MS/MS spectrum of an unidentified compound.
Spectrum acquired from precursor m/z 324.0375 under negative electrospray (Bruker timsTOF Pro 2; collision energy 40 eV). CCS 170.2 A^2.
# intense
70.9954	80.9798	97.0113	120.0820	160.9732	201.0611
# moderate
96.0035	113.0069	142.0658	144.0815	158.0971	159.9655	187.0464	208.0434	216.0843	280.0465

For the [M-H]- case the neutral comes to 324.0375 + 1.0073 = 325.0448 Da.
Considering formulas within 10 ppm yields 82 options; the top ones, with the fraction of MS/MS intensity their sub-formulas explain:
C13H13FN3O2PS -0.7 ppm, 100%
C14H15NO4S2 +1.6 ppm, 100%
C10H14F2N3O3PS -4.2 ppm, 100%
Rather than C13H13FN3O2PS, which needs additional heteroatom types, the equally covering C14H15NO4S2 is selected (+1.6 ppm, RDBE 8).
Taking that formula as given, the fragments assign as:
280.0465 C13H14NO2S2-, loss of carbon dioxide (CO2)
160.9732 C5H5O2S2-, loss of C9H9NO2
159.9655 C5H4O2S2-, loss of C9H10NO2
120.0820 C8H10N-, loss of C6H4O4S2
97.0113 C5H5S-, loss of C9H9NO4S
96.0035 C5H4S-, loss of C9H10NO4S
80.9798 C4HS-, loss of C10H13NO4S
The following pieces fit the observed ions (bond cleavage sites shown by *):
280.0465 *c1sc(S(=O)(=O)Nc2ccccc2CC)cc1C
160.9732 *c1sc(S(*)(=O)=O)cc1C
159.9655 *c1sc(S(*)(=O)=O)cc1C
120.0820 *Nc1ccccc1CC
Pretty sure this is 5-[(2-ethylphenyl)sulfamoyl]-3-methylthiophene-2-carboxylic acid, C14H15NO4S2, SMILES CCc1ccccc1NS(=O)(=O)c1cc(C)c(C(=O)O)s1.
